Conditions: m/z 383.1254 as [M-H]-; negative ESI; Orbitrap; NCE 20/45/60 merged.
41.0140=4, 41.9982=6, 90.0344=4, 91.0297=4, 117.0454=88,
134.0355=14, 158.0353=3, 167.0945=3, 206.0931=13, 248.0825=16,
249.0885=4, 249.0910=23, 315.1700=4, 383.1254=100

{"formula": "C21H16N6O2", "fragments": "248.0825 C15H10N3O-, 158.0353 C8H4N3O-, 134.0355 C6H4N3O-, 117.0454 C7H5N2-, 90.0344 C6H4N-, 41.9982 CNO-", "smiles": "O=C(Nc1cccc(Cn2nc3ccccn3c2=O)c1)c1ccc2cncn2c1"}
